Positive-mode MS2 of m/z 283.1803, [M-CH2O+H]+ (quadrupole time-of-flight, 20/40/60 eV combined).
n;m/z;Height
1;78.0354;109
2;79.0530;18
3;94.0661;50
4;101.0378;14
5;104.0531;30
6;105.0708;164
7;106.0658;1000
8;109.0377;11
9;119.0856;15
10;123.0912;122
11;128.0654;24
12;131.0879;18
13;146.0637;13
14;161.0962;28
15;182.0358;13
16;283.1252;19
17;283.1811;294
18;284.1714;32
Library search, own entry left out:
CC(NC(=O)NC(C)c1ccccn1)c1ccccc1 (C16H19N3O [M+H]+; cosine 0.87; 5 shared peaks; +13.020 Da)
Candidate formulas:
C19H24N2O2 (-0.6 ppm), C11H26ClFN6O (-1.5 ppm), C14H30FO4P (-9.6 ppm); 25 CHNOPSFCl formulas within 10 ppm
Deduce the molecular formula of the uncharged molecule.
C19H24N2O2
Compound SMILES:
COc1cccc(CCNC(=O)CCCc2ccc(C)cc2)n1
